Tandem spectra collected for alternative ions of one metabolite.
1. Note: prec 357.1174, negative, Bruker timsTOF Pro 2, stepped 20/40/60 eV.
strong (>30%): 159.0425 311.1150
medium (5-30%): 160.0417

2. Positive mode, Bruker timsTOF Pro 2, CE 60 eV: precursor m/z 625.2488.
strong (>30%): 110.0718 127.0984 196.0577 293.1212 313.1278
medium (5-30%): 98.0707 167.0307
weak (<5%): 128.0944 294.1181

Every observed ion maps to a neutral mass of 312.1192 from 357.1174 as [M+HCOO]-; 312.1208 from 625.2488 as [2M+H]+.
formula: C14H15F3N4O
fragments: from the [M+HCOO]- precursor, 311.1150 C14H14F3N4O-; 159.0425 C8H6F3-
smiles: Cc1nnc(CNC(=O)Cc2cccc(C(F)(F)F)c2)n1C
name: N-[(4,5-dimethyl-4H-1,2,4-triazol-3-yl)methyl]-2-[3-(trifluoromethyl)phenyl]acetamide
